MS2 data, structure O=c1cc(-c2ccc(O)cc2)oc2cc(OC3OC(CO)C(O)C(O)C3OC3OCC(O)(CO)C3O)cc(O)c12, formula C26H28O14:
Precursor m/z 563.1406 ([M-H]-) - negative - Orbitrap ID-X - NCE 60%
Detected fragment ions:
m/e | Abundance | ion
:-: | :-: | :-:
270.0480 | 3 | 
269.0455 | 100 | C15H9O5-
268.0380 | 11 | C15H8O5-
